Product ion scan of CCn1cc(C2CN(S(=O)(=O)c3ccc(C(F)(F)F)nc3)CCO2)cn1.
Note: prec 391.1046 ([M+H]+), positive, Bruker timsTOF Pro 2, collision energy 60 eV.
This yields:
# >30%
95.060, 97.040, 97.076, 123.092, 125.071, 146.022, 150.103
# 5-30%
69.044, 80.049, 81.045, 84.044, 93.045, 105.045, 107.060, 109.076, 120.056, 121.077, 122.072, 133.076, 152.082
